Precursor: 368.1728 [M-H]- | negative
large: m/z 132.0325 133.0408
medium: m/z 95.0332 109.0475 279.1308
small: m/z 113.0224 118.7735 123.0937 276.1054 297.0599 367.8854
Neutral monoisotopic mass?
369.1801
Composition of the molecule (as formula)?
C19H23N5O3
The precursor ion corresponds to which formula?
C19H22N5O3-
Major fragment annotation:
133.0408 C7H5N2O-
What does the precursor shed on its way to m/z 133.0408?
C12H17N3O2
Output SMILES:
COCCN1C(=O)CC(CNc2nc3ccccc3o2)C1c1cnn(C)c1
MS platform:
Bruker timsTOF Pro 2
Which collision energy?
60 eV
Collision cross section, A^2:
200.1
